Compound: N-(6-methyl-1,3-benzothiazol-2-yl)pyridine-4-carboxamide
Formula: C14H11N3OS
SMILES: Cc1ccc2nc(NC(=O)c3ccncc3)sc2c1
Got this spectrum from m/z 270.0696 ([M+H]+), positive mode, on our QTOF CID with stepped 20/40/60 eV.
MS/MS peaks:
Ion m/z|I %|annotation
78.0338|3|C5H4N+
79.0416|22|C5H5N+
80.0494|46|C5H6N+
123.0264|2|
136.0220|5|C7H6NS+
163.0330|4|C8H7N2S+
164.0169|11|
188.0533|2|
191.0277|20|C9H7N2OS+
200.0427|2|
215.0641|5|
227.0633|5|
242.0751|20|C13H12N3S+
270.0701|100|C14H12N3OS+
CCS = 164.8
